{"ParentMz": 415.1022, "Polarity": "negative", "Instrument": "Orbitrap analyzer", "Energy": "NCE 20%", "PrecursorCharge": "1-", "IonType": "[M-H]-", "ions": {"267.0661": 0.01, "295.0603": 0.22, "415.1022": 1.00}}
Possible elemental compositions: C17H19ClF6N2O (+1.1 ppm), C11H18F2N6O9 (-2.1 ppm), C21H20O9 (-3.0 ppm), C12H23Cl2FN8OS (+4.4 ppm); 116 CHNOPSFCl formulas within 5 ppm
Q: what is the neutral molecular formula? C21H20O9
Identify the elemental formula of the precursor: C21H19O9-
Assign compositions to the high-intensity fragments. 295.0603 C17H11O5-
Which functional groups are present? phenol; alcohol; benzene ring
Q: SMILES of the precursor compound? O=c1c(-c2ccc(O)cc2)coc2c(C3OC(CO)C(O)C(O)C3O)c(O)ccc12
Identify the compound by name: Puerarin
source_family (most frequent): Fabaceae
